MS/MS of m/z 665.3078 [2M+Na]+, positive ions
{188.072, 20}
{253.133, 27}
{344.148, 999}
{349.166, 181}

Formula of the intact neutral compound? C18H19N5O. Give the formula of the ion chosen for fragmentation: C36H38N10NaO2+. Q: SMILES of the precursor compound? N#CC1(c2ccc(C(=O)N3CCCC3Cn3ccnn3)cc2)CC1. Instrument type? Bruker timsTOF Pro 2. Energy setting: 20/40/60 eV combined. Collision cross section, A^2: 251.3.
